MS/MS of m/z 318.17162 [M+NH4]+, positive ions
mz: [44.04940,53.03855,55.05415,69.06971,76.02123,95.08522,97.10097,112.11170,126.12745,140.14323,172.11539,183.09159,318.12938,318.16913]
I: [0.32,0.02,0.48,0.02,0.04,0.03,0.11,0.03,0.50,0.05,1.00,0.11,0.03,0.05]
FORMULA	C16H17FN4O
SMILES	Cc1nnc(OC(C)C)c2nn(-c3ccccc3F)c(C)c12
INSTRUMENT	Orbitrap ID-X, MSn scans merged into one pseudo-MS2
COLLISION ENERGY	stepped or merged NCE 20/30/40/60
